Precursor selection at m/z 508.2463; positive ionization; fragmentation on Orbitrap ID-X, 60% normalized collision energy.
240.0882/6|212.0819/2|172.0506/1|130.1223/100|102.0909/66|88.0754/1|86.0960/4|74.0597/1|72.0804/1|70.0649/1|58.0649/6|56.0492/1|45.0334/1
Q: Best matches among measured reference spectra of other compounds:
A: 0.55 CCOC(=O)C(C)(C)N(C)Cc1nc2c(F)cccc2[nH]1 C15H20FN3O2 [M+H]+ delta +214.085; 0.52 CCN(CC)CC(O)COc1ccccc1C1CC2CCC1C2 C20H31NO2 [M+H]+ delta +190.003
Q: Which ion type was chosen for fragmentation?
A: [M+H]+
Q: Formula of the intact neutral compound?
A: C26H30FN7O3
Q: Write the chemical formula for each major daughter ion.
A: 240.0882 C12H10N5O+; 130.1223 C7H16NO+; 102.0909 C5H12NO+
Q: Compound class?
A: Diazanaphthalenes / Benzodiazines
Q: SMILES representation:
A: CCN(CCO)CCCOc1ccc2c(Nc3cc(CC(=O)Nc4cccc(F)c4)[nH]n3)ncnc2c1
Q: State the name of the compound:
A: barasertib-HQPA
